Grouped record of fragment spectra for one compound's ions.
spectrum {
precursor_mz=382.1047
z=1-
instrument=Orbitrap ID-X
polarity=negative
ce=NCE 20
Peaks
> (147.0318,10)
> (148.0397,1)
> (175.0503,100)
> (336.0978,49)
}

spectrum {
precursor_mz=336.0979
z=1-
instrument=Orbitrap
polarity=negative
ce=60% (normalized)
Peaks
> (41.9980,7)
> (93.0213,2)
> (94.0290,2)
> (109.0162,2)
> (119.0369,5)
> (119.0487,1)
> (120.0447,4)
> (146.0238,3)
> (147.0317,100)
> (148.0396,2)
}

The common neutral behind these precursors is 337.1065 from 382.1047 as [M+HCOO]-; 337.1052 from 336.0979 as [M-H]-.
Give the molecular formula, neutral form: C18H15N3O4. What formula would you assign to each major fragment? from the [M-H]- precursor, 147.0317 C8H5NO2-, 146.0238 C8H4NO2-, 120.0447 C7H6NO-, 119.0369 C7H5NO-, 41.9980 CNO-. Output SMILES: CC(=O)c1cccc(NC(=O)Cn2nc(-c3ccco3)ccc2=O)c1.
